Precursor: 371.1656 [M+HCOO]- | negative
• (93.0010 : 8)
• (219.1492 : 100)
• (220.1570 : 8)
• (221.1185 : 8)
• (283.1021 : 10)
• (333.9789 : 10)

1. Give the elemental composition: C16H26N2O3S
2. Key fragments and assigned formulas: 219.1492 C13H19N2O-; 93.0010 C2H5O2S-
3. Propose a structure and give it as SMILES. Cc1ccccc1C(CC(C)C)NC(=O)NCCS(C)(=O)=O
4. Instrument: Bruker timsTOF Pro 2
5. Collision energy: 40 eV
6. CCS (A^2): 189.9
